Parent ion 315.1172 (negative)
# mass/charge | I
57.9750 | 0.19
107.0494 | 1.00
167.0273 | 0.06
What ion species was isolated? [M-H]-
Composition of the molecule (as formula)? C17H20N2O2S
Translate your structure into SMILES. Cc1ccc(OCCCSc2nc(=O)c3c([nH]2)CCC3)cc1
Instrument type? Orbitrap ID-X
Which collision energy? 60% (normalized)
